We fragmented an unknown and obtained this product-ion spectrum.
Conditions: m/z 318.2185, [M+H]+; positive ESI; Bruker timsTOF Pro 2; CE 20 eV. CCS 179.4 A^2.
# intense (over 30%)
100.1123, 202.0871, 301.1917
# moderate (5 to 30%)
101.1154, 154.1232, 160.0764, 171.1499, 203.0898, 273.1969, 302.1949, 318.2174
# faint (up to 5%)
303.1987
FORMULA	C18H27N3O2
SMILES	C1CC(C)CN(C(=O)CCNC(=O)C(C)(N)c2ccccc2)C1
